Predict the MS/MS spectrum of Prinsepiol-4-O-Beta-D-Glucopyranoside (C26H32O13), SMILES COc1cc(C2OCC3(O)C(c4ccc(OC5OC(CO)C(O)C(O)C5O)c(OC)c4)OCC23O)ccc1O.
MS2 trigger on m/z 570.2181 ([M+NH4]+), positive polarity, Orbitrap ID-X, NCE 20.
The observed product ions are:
147.044:29 167.070:11 177.055:3 179.071:100 180.087:3 195.066:10 355.119:6 373.130:5
